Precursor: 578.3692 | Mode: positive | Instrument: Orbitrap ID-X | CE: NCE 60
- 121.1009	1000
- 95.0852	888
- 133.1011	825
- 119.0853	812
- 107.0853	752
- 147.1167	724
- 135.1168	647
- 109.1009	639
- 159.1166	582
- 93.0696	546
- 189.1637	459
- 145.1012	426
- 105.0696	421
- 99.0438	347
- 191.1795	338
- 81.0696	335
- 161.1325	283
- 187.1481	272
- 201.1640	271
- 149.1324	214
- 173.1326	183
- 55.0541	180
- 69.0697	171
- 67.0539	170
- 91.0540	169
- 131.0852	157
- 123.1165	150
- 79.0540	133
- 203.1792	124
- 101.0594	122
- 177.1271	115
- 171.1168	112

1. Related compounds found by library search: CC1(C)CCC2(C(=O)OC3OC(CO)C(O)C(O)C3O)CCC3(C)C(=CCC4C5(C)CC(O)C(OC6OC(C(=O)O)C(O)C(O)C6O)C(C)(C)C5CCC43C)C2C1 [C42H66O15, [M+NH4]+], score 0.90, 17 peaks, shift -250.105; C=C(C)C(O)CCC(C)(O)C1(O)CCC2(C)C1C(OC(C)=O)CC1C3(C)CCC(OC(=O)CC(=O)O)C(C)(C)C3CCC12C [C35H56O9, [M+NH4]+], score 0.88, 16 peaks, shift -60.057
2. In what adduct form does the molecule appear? [M+NH4]+
3. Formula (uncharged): C32H48O8
4. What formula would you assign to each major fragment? 133.1011 C10H13+; 121.1009 C9H13+; 95.0852 C7H11+
5. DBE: 9
6. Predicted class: Triterpenoids
7. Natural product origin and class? Terpenoids; Triterpenoids; Dammarane and Protostane triterpenoids
8. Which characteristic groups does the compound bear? carboxylic acid, ester, lactone, steroid-type tetracycle
9. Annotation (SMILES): CC(=O)OC1CC2C3(C)CCC(OC(=O)CC(=O)O)C(C)(C)C3CCC2(C)C2(C)CCC(C3(C)CCC(=O)O3)C12
10. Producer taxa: Betula pendula
